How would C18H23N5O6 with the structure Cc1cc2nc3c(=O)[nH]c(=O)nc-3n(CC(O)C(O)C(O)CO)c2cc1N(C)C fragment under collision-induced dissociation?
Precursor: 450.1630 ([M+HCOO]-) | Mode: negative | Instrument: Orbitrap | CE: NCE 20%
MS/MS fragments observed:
286.131/0.662;
285.123/0.028;
284.115/1.000;
119.034/0.595;
101.024/0.584;
89.024/0.184;
71.013/0.061;
59.013/0.316
